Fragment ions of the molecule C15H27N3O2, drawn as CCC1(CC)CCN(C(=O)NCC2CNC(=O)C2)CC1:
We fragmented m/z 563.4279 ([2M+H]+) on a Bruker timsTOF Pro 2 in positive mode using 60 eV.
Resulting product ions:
69.068:3 83.085:8[C6H11+] 112.076:9[C6H10NO+] 112.113:10[C7H14N+] 126.094:4 126.128:3[C8H16N+] 142.160:8[C9H20N+] 168.139:100[C10H18NO+]
CCS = 247.4
